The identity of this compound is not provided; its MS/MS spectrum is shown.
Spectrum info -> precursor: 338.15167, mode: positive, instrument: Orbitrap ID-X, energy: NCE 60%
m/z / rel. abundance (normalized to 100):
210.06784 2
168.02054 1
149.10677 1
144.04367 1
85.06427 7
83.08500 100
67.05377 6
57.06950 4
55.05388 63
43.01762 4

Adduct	[M+H]+
Neutral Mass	337.1445
Precursor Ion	C18H25ClNO3+
Formula	C18H24ClNO3
Smiles	O=C(Nc1cc(Cl)ccc1OCC1CCCO1)C1CCCCC1
